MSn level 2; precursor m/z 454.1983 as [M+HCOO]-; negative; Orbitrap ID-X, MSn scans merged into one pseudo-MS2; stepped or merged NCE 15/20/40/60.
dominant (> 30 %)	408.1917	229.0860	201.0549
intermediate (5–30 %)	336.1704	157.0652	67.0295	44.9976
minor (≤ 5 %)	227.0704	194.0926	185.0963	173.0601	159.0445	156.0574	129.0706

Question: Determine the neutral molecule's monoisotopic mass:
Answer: 409.2002
Question: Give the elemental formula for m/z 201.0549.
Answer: C12H9O3-
Question: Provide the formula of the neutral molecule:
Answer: C23H27N3O4
Question: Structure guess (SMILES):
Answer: Cc1c(OC(C)C(=O)NCCCn2ccnc2)ccc2c3c(c(=O)oc12)CCCC3
